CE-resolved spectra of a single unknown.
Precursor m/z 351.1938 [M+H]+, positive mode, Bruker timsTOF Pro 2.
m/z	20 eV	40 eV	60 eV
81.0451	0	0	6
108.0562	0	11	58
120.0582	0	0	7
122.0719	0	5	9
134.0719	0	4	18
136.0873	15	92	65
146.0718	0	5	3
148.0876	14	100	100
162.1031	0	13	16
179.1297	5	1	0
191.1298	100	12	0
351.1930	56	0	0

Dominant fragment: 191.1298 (C10H15N4+) at low energy, 148.0876 (C8H10N3+) at high energy.
Q: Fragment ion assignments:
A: 191.1298 C10H15N4+; 162.1031 C9H12N3+; 148.0876 C8H10N3+; 136.0873 C7H10N3+; 134.0719 C7H8N3+; 108.0562 C5H6N3+
Q: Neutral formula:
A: C19H22N6O
Q: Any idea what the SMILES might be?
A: c1ccc(-c2noc(CCN3CCCN(c4cccnn4)CC3)n2)cc1
Q: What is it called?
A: 1-[2-(3-phenyl-1,2,4-oxadiazol-5-yl)ethyl]-4-(pyridazin-3-yl)-1,4-diazepane
